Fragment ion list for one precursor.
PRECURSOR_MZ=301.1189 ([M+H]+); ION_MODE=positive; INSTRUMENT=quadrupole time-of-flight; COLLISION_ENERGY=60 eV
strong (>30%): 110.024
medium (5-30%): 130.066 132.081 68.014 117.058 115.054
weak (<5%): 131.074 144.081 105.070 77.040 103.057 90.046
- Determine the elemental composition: C16H16N2O4
- Structure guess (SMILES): Cc1ocnc1C(=O)N1CCC(CC(=O)O)c2ccccc21
